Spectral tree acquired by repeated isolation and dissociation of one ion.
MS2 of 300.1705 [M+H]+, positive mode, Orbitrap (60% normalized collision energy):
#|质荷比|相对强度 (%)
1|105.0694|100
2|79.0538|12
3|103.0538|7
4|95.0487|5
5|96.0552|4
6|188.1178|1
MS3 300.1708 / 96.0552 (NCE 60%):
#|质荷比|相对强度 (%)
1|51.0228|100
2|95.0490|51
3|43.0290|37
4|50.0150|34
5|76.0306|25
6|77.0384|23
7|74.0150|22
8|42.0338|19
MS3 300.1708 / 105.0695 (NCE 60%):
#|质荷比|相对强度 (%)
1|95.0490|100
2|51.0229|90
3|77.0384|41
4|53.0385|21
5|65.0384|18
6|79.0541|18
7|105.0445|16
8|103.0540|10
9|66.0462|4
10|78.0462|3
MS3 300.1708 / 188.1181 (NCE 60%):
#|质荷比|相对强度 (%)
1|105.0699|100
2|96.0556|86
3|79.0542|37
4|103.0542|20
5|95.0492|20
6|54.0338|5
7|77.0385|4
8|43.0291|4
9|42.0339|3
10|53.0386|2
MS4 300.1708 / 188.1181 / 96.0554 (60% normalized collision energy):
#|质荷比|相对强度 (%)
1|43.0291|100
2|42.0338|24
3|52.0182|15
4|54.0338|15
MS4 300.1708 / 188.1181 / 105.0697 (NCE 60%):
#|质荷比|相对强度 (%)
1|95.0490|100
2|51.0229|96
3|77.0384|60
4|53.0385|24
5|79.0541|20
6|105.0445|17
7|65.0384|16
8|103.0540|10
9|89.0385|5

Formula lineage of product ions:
C17H22N3O2+, minus C13H16O2 gives C4H6N3+
C17H22N3O2+, minus C9H13N3O2 gives C8H9+
C17H22N3O2+, minus C6H8O2 gives C11H14N3+, minus C7H8 gives C4H6N3+
C17H22N3O2+, minus C6H8O2 gives C11H14N3+, minus C3H5N3 gives C8H9+
Formula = C17H21N3O2
Smiles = Cc1cccc(Cn2nccc2NC(=O)C2CCOCC2)c1
